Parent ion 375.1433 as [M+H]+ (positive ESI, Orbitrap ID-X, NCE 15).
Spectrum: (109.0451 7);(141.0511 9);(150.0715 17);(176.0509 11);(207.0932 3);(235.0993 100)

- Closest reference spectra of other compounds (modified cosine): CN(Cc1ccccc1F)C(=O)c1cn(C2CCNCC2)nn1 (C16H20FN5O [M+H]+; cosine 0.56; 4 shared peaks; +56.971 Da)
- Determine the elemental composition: C19H17F3N4O
- Write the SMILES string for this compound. CC(c1ccc(F)c(F)c1)N(C)C(=O)c1cn(Cc2cccc(F)c2)nn1
